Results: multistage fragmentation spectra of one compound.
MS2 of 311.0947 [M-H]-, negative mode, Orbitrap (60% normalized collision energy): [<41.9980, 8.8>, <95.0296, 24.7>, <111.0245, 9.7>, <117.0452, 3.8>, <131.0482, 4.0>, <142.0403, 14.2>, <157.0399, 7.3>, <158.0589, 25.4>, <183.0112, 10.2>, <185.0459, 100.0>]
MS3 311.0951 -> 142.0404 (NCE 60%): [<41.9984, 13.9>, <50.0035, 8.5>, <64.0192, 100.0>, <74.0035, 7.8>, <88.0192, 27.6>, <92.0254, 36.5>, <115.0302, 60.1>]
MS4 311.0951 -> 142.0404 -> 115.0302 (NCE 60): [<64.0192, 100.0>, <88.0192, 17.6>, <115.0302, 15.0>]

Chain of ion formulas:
C16H12FN4O2- -(C8H8FNO2)-> C8H4N3- -(CHN)-> C7H3N2-
Q: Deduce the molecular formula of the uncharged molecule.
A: C16H13FN4O2
Q: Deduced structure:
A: COc1ccc(F)cc1C(=O)Nc1cccc(-c2ncn[nH]2)c1
